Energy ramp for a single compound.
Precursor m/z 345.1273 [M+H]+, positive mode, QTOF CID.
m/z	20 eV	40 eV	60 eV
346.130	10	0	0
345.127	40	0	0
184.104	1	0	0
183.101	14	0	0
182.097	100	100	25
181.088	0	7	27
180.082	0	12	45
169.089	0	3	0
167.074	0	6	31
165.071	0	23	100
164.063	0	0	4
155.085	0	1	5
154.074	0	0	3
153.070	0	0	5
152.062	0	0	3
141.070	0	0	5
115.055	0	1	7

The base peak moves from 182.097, C13H12N+, at the lowest energy to 165.071, C13H9+, at the highest.
1. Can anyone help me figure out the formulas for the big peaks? 182.097 C13H12N+; 180.082 C13H10N+; 165.071 C13H9+
2. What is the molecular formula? C18H20N2O3S
3. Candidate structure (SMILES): S1(=O)(=O)CCC(NC(=O)CNc2ccccc2-c2ccccc2)C1
